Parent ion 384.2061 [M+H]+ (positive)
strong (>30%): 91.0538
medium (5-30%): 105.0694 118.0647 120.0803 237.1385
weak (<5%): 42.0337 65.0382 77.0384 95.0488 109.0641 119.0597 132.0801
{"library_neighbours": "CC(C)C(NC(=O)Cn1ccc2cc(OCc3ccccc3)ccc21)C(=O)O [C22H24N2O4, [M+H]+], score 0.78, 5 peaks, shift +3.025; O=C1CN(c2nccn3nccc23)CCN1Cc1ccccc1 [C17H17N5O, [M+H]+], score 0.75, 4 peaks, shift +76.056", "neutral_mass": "383.1998", "candidate_formulas": "C17H35ClNO4P (-1.0 ppm), C18H22FN9 (+1.6 ppm), C25H25N3O (-2.5 ppm), C18H30N3O4P (+3.7 ppm); 23 CHNOPSFCl formulas within 5 ppm", "formula": "C25H25N3O", "diagnostic_ions": "91.0538 = benzyl/tropylium, 77.0384 = phenyl", "smiles": "c1(C(C)=NN2C(=O)CN(Cc3ccccc3)C2c2ccc(C)cc2)ccccc1", "instrument": "Orbitrap ID-X", "collision_energy": "NCE 60%"}
